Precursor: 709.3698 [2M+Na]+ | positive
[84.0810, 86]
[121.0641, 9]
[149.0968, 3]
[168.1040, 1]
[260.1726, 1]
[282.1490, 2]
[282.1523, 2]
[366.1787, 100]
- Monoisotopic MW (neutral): 343.1896
- Elemental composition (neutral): C19H25N3O3
- Product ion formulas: 366.1787 C19H25N3NaO3+, 121.0641 C8H9O+, 84.0810 C5H10N+
- Which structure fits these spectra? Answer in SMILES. C1(c2noc(C)n2)CCCCN1C(=O)C(C)Cc1ccc(OC)cc1
- Instrument: Bruker timsTOF Pro 2
- Which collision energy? 60 eV
- CCS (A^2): 251.3
